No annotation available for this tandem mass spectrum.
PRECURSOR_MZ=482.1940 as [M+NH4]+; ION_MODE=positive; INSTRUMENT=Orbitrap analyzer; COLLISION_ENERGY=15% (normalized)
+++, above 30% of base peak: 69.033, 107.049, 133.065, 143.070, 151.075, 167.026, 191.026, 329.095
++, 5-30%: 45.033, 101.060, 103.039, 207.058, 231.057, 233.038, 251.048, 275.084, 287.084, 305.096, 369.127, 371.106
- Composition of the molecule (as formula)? C24H29ClO7
- Class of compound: Benzenoids > Benzene and substituted derivatives
- Enter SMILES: OCC1OC(c2ccc(Cl)c(Cc3ccc(OCCOC4CC4)cc3)c2)C(O)C(O)C1O
- Compound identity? Bexagliflozin
